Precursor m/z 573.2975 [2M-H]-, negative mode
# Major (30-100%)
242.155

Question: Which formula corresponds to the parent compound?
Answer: C17H21NO3
Question: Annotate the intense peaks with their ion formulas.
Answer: 242.155 C16H20NO-
Question: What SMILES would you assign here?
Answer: C=C1CCC(CNC(=O)c2cccc(CC(=O)O)c2)CC1
Question: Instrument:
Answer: Bruker timsTOF Pro 2
Question: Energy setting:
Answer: 40 eV
Question: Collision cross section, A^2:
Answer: 235.3
